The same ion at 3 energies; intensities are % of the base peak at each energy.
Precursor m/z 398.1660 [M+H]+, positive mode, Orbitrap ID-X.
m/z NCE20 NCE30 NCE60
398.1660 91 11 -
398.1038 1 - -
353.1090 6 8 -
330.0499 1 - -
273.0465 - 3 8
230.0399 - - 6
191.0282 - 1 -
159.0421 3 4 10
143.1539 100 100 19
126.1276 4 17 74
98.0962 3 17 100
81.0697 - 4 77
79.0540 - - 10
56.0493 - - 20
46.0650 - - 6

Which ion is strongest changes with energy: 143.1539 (C8H19N2+) at the low end, 98.0962 (C6H12N+) at the high end.
Major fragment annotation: 143.1539 C8H19N2+, 126.1276 C8H16N+, 98.0962 C6H12N+, 81.0697 C6H9+, 56.0493 C3H6N+. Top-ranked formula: C17H21F6N3O. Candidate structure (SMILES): c1(NC(=O)NC2CCCCC2N(C)C)cc(C(F)(F)F)cc(C(F)(F)F)c1.
